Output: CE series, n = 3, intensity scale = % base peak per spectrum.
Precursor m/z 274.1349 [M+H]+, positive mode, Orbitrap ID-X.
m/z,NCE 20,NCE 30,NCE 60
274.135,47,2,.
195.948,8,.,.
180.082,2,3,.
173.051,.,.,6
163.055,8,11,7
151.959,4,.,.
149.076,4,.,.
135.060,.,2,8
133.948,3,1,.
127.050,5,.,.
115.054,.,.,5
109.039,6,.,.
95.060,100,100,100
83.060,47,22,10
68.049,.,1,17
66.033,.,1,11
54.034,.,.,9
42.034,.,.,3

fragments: 163.055 C10H8FO+, 95.060 C5H7N2+, 83.060 C4H7N2+, 68.049 C4H6N+, 66.033 C4H4N+
formula: C15H16FN3O
smiles: Cc1[nH]ncc1CNC(=O)C1CC1c1ccc(F)cc1
